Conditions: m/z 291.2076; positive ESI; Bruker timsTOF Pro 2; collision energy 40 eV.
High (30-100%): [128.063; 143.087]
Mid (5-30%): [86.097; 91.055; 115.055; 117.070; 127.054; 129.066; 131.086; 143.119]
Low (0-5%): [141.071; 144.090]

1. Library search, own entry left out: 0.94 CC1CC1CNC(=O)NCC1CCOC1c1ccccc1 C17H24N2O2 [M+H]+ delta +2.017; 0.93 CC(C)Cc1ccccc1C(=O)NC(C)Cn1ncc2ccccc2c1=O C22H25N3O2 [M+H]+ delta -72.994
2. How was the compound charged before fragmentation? [M+H]+
3. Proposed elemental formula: C17H26N2O2
4. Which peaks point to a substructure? 91.055 = benzyl/tropylium
5. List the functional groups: urea; benzene ring
6. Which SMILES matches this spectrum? CCC(CC)NC(=O)NCC1CCOC1c1ccccc1
7. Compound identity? 3-(pentan-3-yl)-1-{[(2S,3R)-2-phenyloxolan-3-yl]methyl}urea
